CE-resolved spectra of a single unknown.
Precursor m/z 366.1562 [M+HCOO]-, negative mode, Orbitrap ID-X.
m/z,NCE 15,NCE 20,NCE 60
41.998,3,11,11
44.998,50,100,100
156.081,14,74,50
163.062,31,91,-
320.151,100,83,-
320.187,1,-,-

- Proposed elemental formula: C18H19N5O
- Inferred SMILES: O=C(NCCNc1ncccn1)C(c1ccccc1)n1cccc1
